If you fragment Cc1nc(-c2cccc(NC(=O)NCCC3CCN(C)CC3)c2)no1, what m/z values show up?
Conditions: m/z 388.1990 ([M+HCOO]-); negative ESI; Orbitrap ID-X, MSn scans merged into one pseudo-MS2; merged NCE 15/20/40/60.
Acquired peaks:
174.067 100
44.998 73
342.193 71
83.025 42
132.056 26
41.014 9
